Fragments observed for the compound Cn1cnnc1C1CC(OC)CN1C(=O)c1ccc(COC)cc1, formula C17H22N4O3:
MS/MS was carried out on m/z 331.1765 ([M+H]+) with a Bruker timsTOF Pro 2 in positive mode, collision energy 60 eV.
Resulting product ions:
'89.039','100'
'91.055','3'
'118.042','4'
'121.066','5'
'149.061','35'
Collision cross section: 184.3
